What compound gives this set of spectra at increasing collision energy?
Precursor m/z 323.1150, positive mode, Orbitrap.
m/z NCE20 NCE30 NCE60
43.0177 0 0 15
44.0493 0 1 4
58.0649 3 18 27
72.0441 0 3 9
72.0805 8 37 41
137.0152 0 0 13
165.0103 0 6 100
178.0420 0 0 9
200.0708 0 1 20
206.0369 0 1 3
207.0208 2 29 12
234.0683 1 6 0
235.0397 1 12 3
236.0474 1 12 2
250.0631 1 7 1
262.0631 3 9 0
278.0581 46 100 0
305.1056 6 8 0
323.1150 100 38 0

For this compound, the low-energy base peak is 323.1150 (C16H20ClN2O3+) and the high-energy base peak is 165.0103 (C9H6ClO+).
1. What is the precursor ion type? [M+H]+
2. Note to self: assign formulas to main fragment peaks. 278.0581 C14H13ClNO3+, 236.0474 C12H11ClNO2+, 207.0208 C11H8ClO2+, 200.0708 C12H10NO2+, 165.0103 C9H6ClO+, 137.0152 C8H6Cl+, 72.0805 C4H10N+, 58.0649 C3H8N+
3. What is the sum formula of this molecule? C16H19ClN2O3
4. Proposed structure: CC(=O)C1=C(O)C(=O)N(CCN(C)C)C1c1ccc(Cl)cc1
